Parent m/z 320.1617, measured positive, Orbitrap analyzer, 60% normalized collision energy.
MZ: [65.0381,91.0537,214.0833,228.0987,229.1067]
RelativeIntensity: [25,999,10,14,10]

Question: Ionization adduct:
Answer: [M+H]+
Question: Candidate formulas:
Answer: C17H17N7 (-0.4 ppm), C10H23F2N3O6 (-3.3 ppm), C16H21F4NO (-4.7 ppm); 16 CHNOPSFCl formulas within 5 ppm
Question: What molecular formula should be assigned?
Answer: C17H17N7
Question: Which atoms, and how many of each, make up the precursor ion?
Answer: C17H18N7+
Question: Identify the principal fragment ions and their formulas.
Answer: 91.0537 C7H7+
Question: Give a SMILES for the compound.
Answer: c1nc(N)c2nc(-n3nc(C)cc3C)n(Cc3ccccc3)c2n1
